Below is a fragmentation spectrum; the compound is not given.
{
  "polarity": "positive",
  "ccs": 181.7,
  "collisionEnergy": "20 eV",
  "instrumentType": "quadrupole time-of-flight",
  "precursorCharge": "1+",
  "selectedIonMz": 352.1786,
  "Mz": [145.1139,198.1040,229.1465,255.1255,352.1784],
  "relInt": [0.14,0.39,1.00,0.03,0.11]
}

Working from [M+H]+: M = 352.1786 - 1.0073 = 351.1713 Da.
40 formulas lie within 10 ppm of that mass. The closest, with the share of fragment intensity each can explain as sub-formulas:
C17H26N3O3P +0.4 ppm, 100%
C16H22FN5O3 +1.9 ppm, 100%
C14H19F2N9 -5.2 ppm, 100%
While C16H22FN5O3 and C14H19F2N9 explain an equal share of the peaks, the assignment goes to C16H22FN5O3 (+1.9 ppm, RDBE 8).
Peak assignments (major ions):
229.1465 C10H18FN4O+, loss of C6H5NO2
198.1040 C9H13FN3O+, loss of C7H10N2O2
145.1139 C7H14FN2+, loss of C9H9N3O3
Formula C16H22FN5O3 - structure Cc1nc(CN2CC(F)CC2CN(C)C(=O)NCc2ccoc2)no1.
